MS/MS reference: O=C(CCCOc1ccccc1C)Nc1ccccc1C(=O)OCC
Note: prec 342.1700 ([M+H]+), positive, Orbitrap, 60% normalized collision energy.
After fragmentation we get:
mz,rel. int.,assignment
188.0704,299,C11H10NO2+
160.0754,158,C10H10NO+
159.0801,192,C11H11O+
146.0233,227,C8H4NO2+
141.0695,94,
132.0804,109,C9H10N+
131.0852,390,C10H11+
121.0644,731,C8H9O+
120.0440,380,C7H6NO+
109.0644,102,C7H9O+
91.0539,190,C7H7+
69.0331,1000,C4H5O+
